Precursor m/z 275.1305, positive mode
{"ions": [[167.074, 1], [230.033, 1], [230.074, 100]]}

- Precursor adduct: [M+H]+
- Formula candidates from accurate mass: C14H15FN4O (+0.9 ppm), C10H20F2O6 (+1.6 ppm), C16H19ClN2 (-1.7 ppm), C14H23FS2 (+2.6 ppm); 7 CHNOPSFCl formulas within 5 ppm
- Which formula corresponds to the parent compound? C16H19ClN2
- Annotate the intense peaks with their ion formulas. 230.074 C14H13ClN+
- Losses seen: C2H7N (dimethylamine or ethylamine) to 230.074
- Class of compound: Pyridines and derivatives / Pheniramines
- Which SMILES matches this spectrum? CN(C)CCC(c1ccc(Cl)cc1)c1ccccn1
- Which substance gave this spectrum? Dexchlorpheniramine
- Which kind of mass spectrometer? Orbitrap ID-X
- Collision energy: NCE 30%
